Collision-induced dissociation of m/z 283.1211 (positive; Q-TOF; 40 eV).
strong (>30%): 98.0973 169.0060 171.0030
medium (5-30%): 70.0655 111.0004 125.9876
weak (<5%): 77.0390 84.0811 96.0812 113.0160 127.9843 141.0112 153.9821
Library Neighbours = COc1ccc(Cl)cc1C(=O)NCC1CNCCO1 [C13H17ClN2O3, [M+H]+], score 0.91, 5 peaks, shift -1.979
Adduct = [M+H]+
Formula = C14H19ClN2O2
Diagnostic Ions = 77.0390 = phenyl, 70.0655 = pyrrolinium (proline/pyrrolidine immonium)
Smiles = COc1cc(Cl)ccc1C(=O)NCC1CCCN1C
